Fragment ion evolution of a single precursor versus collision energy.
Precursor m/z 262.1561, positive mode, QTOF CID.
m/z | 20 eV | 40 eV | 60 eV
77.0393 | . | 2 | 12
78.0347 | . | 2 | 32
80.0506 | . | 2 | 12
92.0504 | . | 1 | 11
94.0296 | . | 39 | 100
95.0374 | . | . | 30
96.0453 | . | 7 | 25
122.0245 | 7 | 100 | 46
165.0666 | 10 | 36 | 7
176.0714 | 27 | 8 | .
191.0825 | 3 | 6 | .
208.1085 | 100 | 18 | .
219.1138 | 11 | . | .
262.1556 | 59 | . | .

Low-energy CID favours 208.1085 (C10H14N3O2+), whereas high-energy CID favours 94.0296 (C5H4NO+).
{"adduct": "[M+H]+", "fragments": "219.1138 C12H15N2O2+, 208.1085 C10H14N3O2+, 176.0714 C10H10NO2+, 165.0666 C8H9N2O2+, 122.0245 C6H4NO2+, 96.0453 C5H6NO+, 95.0374 C5H5NO+, 94.0296 C5H4NO+", "formula": "C14H19N3O2", "smiles": "O=C(c1ccnc(OC2CCC2)c1)N1CCNCC1", "name": "1-(2-cyclobutoxypyridine-4-carbonyl)piperazine"}
